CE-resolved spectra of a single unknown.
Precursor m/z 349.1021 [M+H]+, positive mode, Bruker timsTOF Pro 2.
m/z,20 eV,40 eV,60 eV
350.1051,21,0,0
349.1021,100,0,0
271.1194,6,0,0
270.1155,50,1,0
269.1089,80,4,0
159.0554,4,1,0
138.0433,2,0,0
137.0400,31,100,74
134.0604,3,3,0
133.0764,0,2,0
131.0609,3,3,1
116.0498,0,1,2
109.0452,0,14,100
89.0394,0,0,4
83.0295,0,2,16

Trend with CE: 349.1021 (C17H18FN2O3S+) dominant early, 109.0452 (C7H6F+) dominant late.
fragments	269.1089 C16H14FN2O+; 137.0400 C8H6FO+; 109.0452 C7H6F+
formula	C17H17FN2O3S
smiles	CS(=O)(=O)N1CCc2c(NC(=O)c3ccc(F)c(C)c3)cccc21
